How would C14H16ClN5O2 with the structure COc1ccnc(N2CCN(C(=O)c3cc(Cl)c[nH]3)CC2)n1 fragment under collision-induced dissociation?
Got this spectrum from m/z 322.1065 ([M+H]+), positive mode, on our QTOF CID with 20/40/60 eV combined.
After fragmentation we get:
strong (>30%): 195.1250 152.0827
medium (5-30%): 322.1070 109.0400 127.9903 95.0608 178.0981 221.1044 83.0607
weak (<5%): 126.0667 124.0875 96.0448 99.9954 137.0592
CCS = 174.4
